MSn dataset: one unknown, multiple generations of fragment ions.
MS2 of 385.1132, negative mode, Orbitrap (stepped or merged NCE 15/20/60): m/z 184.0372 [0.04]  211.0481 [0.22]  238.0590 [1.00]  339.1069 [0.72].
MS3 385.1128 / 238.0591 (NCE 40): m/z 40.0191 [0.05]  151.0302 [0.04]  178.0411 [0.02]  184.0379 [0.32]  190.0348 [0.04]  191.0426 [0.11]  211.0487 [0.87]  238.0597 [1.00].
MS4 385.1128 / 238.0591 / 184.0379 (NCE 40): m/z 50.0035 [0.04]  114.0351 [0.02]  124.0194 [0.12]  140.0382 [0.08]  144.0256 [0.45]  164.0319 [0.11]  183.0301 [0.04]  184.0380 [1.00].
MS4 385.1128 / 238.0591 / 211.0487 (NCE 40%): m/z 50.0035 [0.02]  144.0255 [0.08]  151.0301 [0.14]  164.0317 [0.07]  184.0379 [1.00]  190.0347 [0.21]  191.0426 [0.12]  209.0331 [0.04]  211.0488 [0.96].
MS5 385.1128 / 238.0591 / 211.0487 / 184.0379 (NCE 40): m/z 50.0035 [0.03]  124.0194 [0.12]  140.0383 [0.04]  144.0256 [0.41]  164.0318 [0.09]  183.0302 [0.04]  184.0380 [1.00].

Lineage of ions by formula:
C16H16F3N4O4-, minus C5H9NO4 gives C11H7F3N3-, minus C2H2N2 gives C9H5F3N-
C16H16F3N4O4-, minus C5H9NO4 gives C11H7F3N3-, minus CHN gives C10H6F3N2-, minus CHN gives C9H5F3N-
Adduct: [M+HCOO]-
Formula: C15H15F3N4O2
Smiles: CC(CO)NC(=O)Nc1cnc(-c2cccc(C(F)(F)F)c2)cn1
